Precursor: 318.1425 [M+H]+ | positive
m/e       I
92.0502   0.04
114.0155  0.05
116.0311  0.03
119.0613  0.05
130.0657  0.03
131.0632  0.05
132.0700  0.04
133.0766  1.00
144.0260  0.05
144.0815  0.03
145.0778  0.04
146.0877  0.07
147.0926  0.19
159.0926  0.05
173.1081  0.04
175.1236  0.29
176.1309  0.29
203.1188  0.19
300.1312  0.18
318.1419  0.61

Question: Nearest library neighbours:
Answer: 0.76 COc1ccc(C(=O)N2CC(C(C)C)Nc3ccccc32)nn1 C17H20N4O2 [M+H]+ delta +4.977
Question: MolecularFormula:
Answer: C17H17F2N3O
Question: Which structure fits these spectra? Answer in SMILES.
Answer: CC1CN(C)c2ccccc2N(C(=O)c2ncc(F)cc2F)C1
Question: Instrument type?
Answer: Bruker timsTOF Pro 2
Question: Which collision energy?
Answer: stepped 20/40/60 eV
Question: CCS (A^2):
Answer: 164.4
